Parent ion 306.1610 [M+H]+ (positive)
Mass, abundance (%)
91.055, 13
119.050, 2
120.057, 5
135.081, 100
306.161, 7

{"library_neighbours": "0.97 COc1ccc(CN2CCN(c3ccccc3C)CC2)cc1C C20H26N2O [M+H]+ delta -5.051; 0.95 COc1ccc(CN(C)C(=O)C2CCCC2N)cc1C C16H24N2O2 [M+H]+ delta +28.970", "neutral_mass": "305.1528", "formula": "C19H19N3O", "diagnostic_ions": "91.055 = benzyl/tropylium", "groups": "methoxy, benzene ring", "smiles": "COc1ccc(CNc2ccc(-c3ccccc3)nn2)cc1C", "instrument": "Bruker timsTOF Pro 2", "collision_energy": "20/40/60 eV combined", "ccs": "178.4"}
